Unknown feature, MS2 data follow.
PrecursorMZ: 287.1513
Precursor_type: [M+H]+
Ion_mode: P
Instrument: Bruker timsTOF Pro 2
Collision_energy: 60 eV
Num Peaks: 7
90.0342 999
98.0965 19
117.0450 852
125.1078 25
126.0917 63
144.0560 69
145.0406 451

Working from [M+H]+: M = 287.1513 - 1.0073 = 286.1440 Da.
Mass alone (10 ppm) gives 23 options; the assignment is C15H18N4O2, error +3.7 ppm, RDBE 9.
Reading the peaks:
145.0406 C8H5N2O+, loss of C7H14N2O
144.0560 C8H6N3+, loss of C7H13NO2
126.0917 C7H12NO+, loss of C8H7N3O
117.0450 C7H5N2+, loss of C8H14N2O2
90.0342 C6H4N+, loss of C9H15N3O2
Bond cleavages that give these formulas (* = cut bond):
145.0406 *C(=O)c1cccc2cn[nH]c12
126.0917 *C(C)CN1CCCC1=O
117.0450 *c1cccc2cn[nH]c12
Hit: N-[1-(2-oxopyrrolidin-1-yl)propan-2-yl]-1H-indazole-7-carboxamide, C15H18N4O2, CC(CN1CCCC1=O)NC(=O)c1cccc2cn[nH]c12
